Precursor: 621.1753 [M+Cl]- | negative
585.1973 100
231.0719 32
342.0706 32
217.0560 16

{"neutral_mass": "586.2057", "formula": "C34H35ClN2O3S", "neutral_losses": "ClH (hydrogen chloride) to 585.1973", "name": "Quiflapon", "smiles": "CC(C)(C)Sc1c(CC(C)(C)C(=O)O)n(Cc2ccc(Cl)cc2)c2ccc(OCc3ccc4ccccc4n3)cc12", "instrument": "Orbitrap ID-X", "collision_energy": "stepped or merged NCE 15/20/60"}
